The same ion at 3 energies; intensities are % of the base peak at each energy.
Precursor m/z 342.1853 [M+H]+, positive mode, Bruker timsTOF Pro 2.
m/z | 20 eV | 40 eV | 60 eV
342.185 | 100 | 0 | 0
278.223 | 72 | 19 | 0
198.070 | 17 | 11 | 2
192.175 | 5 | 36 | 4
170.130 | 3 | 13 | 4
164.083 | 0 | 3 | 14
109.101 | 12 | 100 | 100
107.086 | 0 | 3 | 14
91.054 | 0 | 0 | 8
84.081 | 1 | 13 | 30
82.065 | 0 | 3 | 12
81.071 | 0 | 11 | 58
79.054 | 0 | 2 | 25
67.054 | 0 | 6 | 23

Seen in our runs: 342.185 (C16H28N3O3S+) tops the low-energy scan, 109.101 (C8H13+) tops the high-energy scan.
Main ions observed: 198.070 C8H12N3OS+, 170.130 C8H16N3O+, 109.101 C8H13+, 107.086 C8H11+, 84.081 C5H10N+, 82.065 C5H8N+, 81.071 C6H9+, 79.054 C6H7+
Which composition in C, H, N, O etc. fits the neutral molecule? C16H27N3O3S
2D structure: O=C1NCCN1C1CCCN(S(=O)(=O)CC23CCC(CC2)C3)C1
